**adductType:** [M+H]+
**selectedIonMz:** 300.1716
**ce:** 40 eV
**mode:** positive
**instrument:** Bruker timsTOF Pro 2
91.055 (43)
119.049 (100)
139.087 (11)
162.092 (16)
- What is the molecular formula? C17H21N3O2
- Exercise: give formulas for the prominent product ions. 162.092 C10H12NO+; 139.087 C7H11N2O+; 119.049 C8H7O+; 91.055 C7H7+
- Report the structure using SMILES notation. Cc1ccccc1C(=O)N1CCOCC1c1c(C)n[nH]c1C
